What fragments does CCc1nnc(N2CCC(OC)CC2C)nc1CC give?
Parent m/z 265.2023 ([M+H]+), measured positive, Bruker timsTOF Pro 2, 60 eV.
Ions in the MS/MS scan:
**strong** 77.040 [C6H5+]; 79.055 [C6H7+]; 80.050 [C5H6N+]; 81.045; 82.066 [C5H8N+]; 94.066 [C6H8N+]; 122.072 [C6H8N3+]; 123.080; 138.103 [C7H12N3+]; 165.114 [C8H13N4+]
**medium** 68.051 [C4H6N+]; 81.058 [C5H7N+]; 82.054; 83.061; 95.061; 109.064 [C7H9O+]; 123.092; 136.088 [C7H10N3+]; 149.083 [C7H9N4+]
